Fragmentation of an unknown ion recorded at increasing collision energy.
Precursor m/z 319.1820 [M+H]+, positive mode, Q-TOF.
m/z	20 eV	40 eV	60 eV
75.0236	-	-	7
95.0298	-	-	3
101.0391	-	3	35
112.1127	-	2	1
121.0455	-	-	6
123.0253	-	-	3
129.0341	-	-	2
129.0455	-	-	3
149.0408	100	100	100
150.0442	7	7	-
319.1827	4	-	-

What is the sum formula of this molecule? C18H23FN2O2. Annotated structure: CCC1CN(C(C)=O)CCC1NCc1cc2cc(F)ccc2o1. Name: 1-(3-ethyl-4-{[(5-fluoro-1-benzofuran-2-yl)methyl]amino}piperidin-1-yl)ethan-1-one.
